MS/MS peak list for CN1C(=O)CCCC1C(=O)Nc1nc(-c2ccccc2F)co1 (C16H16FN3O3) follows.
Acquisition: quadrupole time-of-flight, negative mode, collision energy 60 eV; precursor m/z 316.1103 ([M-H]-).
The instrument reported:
180.078 41
177.047 99
176.040 13 C9H5FN2O-
176.036 11 C9H6NO3-
157.041 78
156.033 100
149.051 26
134.042 94 C8H5FN-
127.031 19
120.025 42
114.035 45 C8H4N-
102.038 7
102.034 22
100.021 14
100.018 10
95.032 45 C6H4F-
CCS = 179.6
